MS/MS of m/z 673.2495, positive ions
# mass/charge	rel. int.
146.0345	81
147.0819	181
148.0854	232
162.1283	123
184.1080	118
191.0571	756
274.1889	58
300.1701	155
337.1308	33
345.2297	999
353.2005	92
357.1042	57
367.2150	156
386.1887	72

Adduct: [2M+H]+. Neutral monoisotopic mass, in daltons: 336.1222. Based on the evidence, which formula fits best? C18H16N4O3. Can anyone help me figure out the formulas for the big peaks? 337.1308 C18H17N4O3+, 191.0571 C8H7N4O2+, 147.0819 C10H11O+, 146.0345 C7H4N3O+. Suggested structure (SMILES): c12cccc(OC)c1CCC2NC(=O)c1cc2c(=O)[nH]cnc2cn1. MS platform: Bruker timsTOF Pro 2. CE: stepped 20/40/60 eV. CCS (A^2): 252.8.
